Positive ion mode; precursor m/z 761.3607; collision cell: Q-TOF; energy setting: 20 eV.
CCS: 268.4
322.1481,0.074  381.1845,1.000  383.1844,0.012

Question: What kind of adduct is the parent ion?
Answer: [2M+H]+
Question: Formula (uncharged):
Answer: C19H28N2O4S
Question: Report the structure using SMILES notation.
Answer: CC1(C)Cc2cccc(S(=O)(=O)NC(CC(N)=O)C3CCCCC3)c2O1
